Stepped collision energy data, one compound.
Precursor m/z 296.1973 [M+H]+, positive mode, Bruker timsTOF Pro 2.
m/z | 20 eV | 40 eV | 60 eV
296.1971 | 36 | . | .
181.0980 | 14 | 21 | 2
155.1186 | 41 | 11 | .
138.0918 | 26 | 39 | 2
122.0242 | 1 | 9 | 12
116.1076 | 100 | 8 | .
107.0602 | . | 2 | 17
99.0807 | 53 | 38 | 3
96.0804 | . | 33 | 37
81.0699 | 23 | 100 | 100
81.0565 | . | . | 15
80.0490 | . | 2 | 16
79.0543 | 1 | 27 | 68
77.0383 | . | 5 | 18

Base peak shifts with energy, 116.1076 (C6H14NO+) first, then 81.0699 (C6H9+) at the top of the ramp.
Assigned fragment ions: 181.0980 C9H13N2O2+; 155.1186 C8H15N2O+; 138.0918 C8H12NO+; 116.1076 C6H14NO+; 107.0602 C6H7N2+; 99.0807 C6H11O+; 96.0804 C6H10N+; 81.0699 C6H9+
What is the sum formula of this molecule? C15H25N3O3
Output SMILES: Cc1noc(C)c1C(C)CNC(=O)NC1CCCOCC1
